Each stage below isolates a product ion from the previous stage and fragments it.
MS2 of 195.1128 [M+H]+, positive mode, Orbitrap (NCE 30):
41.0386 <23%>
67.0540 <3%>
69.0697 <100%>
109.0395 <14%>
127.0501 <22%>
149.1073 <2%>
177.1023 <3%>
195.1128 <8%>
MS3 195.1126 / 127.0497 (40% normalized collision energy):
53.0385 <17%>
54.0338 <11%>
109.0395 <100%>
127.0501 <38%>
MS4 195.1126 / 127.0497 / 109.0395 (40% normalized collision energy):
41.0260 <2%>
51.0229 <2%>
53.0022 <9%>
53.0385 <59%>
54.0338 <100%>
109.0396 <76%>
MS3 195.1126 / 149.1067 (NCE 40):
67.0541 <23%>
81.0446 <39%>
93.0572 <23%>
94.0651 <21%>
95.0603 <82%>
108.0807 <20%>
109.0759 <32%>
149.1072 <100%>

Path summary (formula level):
C10H15N2O2+, minus C5H8 gives C5H7N2O2+, minus H2O gives C5H5N2O+
C10H15N2O2+, minus CH2O2 gives C9H13N2+
Best-fit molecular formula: C10H14N2O2
Report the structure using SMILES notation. Cc1cc(C(=O)O)nn1C(C)C1CC1
